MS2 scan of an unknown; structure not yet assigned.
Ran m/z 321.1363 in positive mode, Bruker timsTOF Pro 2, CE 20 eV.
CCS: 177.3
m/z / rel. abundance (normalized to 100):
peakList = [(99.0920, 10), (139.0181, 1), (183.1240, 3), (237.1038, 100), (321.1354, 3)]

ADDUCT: [M+H]+
FORMULA: C15H17FN4O3
SMILES: Cc1noc(CN2CCN(C(=O)c3c(O)cccc3F)CC2)n1
NAME: 3-fluoro-2-{4-[(3-methyl-1,2,4-oxadiazol-5-yl)methyl]piperazine-1-carbonyl}phenol
